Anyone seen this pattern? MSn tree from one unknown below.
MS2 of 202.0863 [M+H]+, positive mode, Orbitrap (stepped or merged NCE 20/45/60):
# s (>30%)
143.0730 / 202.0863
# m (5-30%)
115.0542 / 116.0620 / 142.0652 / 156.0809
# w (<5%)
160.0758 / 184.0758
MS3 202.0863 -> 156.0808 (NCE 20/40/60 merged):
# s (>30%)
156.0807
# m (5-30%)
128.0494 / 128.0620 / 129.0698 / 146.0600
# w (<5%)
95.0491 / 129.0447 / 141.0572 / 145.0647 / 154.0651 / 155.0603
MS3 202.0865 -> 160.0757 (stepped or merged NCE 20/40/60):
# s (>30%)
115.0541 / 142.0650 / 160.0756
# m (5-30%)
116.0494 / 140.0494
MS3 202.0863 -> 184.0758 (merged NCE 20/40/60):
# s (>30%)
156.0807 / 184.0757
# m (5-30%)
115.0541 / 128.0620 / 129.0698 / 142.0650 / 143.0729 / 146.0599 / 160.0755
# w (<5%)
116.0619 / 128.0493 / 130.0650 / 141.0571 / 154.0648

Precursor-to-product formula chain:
C12H12NO2+ -(CH2O2)-> C11H10N+
C12H12NO2+ -(C2H2O)-> C10H10NO+
C12H12NO2+ -(H2O)-> C12H10NO+
{"formula": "C12H11NO2", "smiles": "O=C(O)CCc1cncc2ccccc12"}
